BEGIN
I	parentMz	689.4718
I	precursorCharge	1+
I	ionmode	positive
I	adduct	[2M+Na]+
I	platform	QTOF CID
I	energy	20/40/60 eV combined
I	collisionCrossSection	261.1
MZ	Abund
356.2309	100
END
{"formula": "C19H31N3O2", "precursor_ion": "C38H62N6NaO4+"}
